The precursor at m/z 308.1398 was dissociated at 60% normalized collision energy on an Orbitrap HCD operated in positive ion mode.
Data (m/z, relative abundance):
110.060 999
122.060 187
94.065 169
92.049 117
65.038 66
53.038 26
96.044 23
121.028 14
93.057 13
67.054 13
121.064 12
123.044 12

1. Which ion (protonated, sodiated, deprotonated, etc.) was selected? [M+H]+
2. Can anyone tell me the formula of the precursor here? C18H18N3O2+
3. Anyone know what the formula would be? C18H17N3O2
4. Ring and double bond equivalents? 12
5. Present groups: amide, methoxy, benzene ring, pyridine
6. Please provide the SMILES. c1cc2ccccc2c(C(=O)N(C)Cc2cccnc2OC)n1
7. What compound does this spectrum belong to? N-[(2-METHOXYPYRIDIN-3-YL)METHYL]-N-METHYLISOQUINOLINE-1-CARBOXAMIDE
